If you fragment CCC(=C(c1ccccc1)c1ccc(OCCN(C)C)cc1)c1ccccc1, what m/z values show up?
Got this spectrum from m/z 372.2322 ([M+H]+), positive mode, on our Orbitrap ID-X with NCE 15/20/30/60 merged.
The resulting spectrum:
72.081 = 1000, 372.232 = 341, 44.049 = 165, 70.065 = 100, 42.034 = 41
129.070 = 37, 57.057 = 32, 91.054 = 28, 56.049 = 24, 58.065 = 22
